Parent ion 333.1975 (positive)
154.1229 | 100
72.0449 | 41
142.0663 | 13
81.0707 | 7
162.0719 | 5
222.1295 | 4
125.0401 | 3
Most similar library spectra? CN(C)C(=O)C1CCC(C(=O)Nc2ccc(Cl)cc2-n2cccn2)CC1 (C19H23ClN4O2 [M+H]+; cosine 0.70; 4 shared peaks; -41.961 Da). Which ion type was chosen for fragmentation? [M+H]+. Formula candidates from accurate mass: C10H27F2N6O2P (+0.3 ppm), C16H26F2N2O3 (-2.8 ppm), C22H24N2O (+4.1 ppm), C9H26F2N8OS (-4.9 ppm), C13H27F3N2O4 (-6.2 ppm); 25 CHNOPSFCl formulas within 10 ppm. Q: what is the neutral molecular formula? C16H26F2N2O3. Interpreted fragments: 222.1295 C10H18F2NO2+, 154.1229 C9H16NO+, 142.0663 C7H9FNO+, 125.0401 C7H6FO+, 81.0707 C6H9+, 72.0449 C3H6NO+. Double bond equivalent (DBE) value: 4. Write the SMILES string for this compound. C(=O)(C1CCCC(NC(=O)C(F)(F)C2(O)CCCC2)C1)N(C)C. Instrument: Bruker timsTOF Pro 2. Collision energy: 40 eV. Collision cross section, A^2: 177.6.
